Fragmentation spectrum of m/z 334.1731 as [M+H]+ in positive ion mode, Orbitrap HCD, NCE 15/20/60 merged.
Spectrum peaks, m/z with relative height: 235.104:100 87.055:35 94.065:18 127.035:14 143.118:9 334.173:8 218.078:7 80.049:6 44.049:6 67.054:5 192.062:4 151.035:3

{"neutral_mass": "333.1653", "formula": "C18H21F2N3O", "smiles": "CC(C)(C)NC(=O)N1CCn2cccc2C1c1ccc(F)c(F)c1"}
